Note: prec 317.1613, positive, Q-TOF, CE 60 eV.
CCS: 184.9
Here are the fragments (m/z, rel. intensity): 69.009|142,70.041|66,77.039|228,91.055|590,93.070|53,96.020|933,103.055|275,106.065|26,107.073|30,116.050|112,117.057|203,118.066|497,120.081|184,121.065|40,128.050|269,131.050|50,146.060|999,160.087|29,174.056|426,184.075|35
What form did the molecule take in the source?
[M+H]+
Best-fit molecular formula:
C16H20N4O3
What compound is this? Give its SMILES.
Cc1cc(C)c(C(=O)O)cc1NC(=O)c1ncn(C(C)(C)C)n1
